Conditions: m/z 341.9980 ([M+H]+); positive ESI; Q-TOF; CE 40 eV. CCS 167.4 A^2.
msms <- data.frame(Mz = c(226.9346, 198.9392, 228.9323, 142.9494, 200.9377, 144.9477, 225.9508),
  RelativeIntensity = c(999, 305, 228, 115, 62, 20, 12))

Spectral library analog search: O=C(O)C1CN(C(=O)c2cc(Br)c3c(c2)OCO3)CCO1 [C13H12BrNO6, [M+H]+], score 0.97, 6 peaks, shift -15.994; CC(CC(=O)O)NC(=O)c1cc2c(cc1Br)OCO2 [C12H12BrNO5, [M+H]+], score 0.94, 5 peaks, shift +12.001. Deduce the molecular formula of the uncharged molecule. C13H12BrNO5. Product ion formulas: 226.9346 C8H4BrO3+; 198.9392 C7H4BrO2+; 142.9494 C5H4Br+. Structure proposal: CC1(NC(=O)c2cc(Br)c3c(c2)OCO3)CCOC1=O. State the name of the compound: 7-bromo-N-(3-methyl-2-oxooxolan-3-yl)-1,3-dioxaindane-5-carboxamide.
